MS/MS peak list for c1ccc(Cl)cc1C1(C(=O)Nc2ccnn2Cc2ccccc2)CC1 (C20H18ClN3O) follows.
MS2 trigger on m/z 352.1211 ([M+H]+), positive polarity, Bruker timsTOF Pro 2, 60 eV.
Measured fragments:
91.055 (100) [C7H7+] 115.055 (14) [C9H7+] 116.062 (14) [C9H8+] 65.039 (3)
CCS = 185.7
